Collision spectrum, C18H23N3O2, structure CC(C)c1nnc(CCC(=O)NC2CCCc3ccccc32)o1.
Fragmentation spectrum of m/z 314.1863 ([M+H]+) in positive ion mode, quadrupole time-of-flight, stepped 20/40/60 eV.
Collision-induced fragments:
strong (>30%): 91.0545 131.0861 184.1086
medium (5-30%): 116.0622 129.0699 167.0820
weak (<5%): 100.0391 114.0664 115.0547
